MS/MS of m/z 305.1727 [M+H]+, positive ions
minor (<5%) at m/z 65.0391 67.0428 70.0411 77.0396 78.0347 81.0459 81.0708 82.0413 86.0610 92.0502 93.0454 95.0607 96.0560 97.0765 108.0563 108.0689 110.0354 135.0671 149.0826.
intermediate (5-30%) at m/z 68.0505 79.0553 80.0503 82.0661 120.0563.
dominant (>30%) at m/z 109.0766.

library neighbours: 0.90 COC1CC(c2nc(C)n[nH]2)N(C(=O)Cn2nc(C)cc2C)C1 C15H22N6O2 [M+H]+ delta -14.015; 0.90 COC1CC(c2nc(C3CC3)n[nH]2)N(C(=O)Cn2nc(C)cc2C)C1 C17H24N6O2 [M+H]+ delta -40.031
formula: C14H20N6O2
fragments: 109.0766 C6H9N2+, 82.0661 C5H8N+, 68.0505 C4H6N+
smiles: O=C(Cn1nc(C)cc1C)N1CC(OC)CC1c1ncn[nH]1
instrument: Bruker timsTOF Pro 2
collision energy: 60 eV
ccs: 170.2
